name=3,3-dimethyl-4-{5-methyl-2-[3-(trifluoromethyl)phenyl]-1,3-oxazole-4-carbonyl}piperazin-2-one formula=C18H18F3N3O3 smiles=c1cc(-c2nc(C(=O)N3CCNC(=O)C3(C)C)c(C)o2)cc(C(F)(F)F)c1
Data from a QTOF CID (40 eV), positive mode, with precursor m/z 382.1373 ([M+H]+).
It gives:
# LOW ABUNDANCE [up to 5%]
111.093 226.048 272.054
# LESS ABUNDANT [5 to 30%]
112.076 184.038 212.033 296.102
# ABUNDANT [over 30%]
253.059 254.045 297.086
